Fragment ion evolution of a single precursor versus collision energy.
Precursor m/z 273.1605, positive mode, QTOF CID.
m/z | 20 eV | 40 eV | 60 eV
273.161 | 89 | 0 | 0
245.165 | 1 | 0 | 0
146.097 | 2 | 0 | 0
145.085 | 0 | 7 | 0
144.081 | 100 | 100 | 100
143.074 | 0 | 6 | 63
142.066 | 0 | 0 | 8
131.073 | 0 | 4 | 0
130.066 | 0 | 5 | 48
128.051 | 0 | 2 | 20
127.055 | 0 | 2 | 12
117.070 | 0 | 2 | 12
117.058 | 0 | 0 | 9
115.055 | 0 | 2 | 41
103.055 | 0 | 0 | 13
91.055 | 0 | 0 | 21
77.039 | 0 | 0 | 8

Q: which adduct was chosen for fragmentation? [M+H]+. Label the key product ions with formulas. 144.081 C10H10N+; 143.074 C10H9N+; 130.066 C9H8N+; 128.051 C9H6N+; 127.055 C10H7+; 115.055 C9H7+. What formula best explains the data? C16H20N2O2. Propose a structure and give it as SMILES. Cc1cc2ccccc2n1CC(=O)N1CCOC(C)C1.
